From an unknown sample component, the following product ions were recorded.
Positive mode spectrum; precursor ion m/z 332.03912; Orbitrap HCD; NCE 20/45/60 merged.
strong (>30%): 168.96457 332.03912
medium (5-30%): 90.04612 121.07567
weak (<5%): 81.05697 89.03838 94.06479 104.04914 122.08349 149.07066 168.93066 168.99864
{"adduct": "[M+H]+", "formula": "C15H14BrN3O", "smiles": "O=C(NCc1ccc(Br)cc1)c1cc2c(nn1)CCC2"}
